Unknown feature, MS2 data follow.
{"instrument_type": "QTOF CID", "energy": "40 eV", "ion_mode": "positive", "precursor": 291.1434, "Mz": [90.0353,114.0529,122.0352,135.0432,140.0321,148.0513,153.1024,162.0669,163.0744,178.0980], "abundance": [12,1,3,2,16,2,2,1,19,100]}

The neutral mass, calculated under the [M+H]+ assumption, is 291.1434 - 1.0073 = 290.1361 Da.
Accurate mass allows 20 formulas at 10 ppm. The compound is C12H17F3N4O (+2.3 ppm, 5 rings plus double bonds).
Interpreting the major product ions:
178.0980 C9H12N3O+, loss of C3H6F3N
140.0321 C4H5F3NO+, loss of C8H13N3
Explained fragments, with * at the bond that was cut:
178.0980 *C(=O)Nc1ccc(C(C)(C)C)nn1
140.0321 *C(=O)N(C)CC(F)(F)F
Identified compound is 1-(6-tert-butylpyridazin-3-yl)-3-methyl-3-(2,2,2-trifluoroethyl)urea; C12H17F3N4O; CN(CC(F)(F)F)C(=O)Nc1ccc(C(C)(C)C)nn1
